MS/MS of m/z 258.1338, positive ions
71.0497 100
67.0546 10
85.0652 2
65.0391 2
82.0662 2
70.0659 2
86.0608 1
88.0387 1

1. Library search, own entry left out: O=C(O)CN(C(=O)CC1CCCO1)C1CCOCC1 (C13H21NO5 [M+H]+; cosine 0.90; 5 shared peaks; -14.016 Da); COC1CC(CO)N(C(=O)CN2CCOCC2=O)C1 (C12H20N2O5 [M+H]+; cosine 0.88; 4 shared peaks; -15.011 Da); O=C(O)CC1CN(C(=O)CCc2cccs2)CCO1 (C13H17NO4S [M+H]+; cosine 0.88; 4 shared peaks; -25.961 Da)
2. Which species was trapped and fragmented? [M+H]+
3. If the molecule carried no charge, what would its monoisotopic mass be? 257.1263
4. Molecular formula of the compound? C12H19NO5
5. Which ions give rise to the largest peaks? 71.0497 C4H7O+; 67.0546 C5H7+
6. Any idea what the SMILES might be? O=C(O)CN(C(=O)C1CCCO1)C1CCOCC1
7. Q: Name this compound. 2-[N-(oxan-4-yl)-1-(oxolan-2-yl)formamido]acetic acid
8. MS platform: Bruker timsTOF Pro 2
9. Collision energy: 60 eV
10. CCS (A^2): 155.3
